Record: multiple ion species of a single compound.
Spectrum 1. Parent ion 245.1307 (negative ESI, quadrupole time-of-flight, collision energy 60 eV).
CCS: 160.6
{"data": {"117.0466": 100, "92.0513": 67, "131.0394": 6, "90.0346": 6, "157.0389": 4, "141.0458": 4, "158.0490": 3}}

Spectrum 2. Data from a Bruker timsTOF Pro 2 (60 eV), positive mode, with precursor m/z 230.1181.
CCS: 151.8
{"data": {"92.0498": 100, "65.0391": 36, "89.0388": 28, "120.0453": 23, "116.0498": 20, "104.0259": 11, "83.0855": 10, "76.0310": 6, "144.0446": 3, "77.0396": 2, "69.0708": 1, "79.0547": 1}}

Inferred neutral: 246.1380 from 245.1307 as [M-H]-; 246.1374 from 230.1181 as [M+H-NH3]+
Best-fit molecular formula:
C14H18N2O2
Exercise: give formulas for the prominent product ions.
from the [M-H]- precursor, 141.0458 C9H5N2-, 131.0394 C8H5NO-, 117.0466 C7H5N2-, 92.0513 C6H6N-, 90.0346 C6H4N-
Proposed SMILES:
O=C(N)c1ccccc1NC(=O)CC1CCCC1
